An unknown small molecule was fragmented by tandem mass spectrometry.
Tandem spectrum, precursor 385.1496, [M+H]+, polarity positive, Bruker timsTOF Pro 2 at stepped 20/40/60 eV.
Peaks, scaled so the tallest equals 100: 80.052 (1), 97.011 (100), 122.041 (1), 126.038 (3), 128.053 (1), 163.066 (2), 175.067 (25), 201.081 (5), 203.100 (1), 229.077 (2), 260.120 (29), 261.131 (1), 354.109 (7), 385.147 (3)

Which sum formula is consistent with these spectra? C20H21FN4OS
SMILES: CN1C(=O)CC(CNCc2ccsc2)C1c1cnn(-c2ccc(F)cc2)c1
